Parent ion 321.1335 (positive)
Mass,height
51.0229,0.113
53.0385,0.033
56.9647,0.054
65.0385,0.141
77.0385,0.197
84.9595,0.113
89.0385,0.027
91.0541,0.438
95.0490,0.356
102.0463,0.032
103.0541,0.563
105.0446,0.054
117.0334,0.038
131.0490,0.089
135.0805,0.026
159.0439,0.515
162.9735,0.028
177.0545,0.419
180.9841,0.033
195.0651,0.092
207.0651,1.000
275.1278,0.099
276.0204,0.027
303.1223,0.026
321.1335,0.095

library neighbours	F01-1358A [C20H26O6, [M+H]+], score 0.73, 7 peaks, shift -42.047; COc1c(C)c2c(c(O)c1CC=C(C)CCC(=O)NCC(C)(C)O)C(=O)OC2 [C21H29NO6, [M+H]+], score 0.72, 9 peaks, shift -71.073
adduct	[M+H]+
formula	C17H20O6
diagnostic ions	91.0541 = benzyl/tropylium, 77.0385 = phenyl
np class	Polyketides; Cyclic polyketides; Phthalide derivatives
name	mycophenolic acid
smiles	COc1c(C)c2c(c(O)c1CC=C(C)CCC(=O)O)C(=O)OC2
main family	Trichocomaceae
instrument	Orbitrap ID-X, MSn scans merged into one pseudo-MS2
collision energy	stepped or merged NCE 20/30/40/60
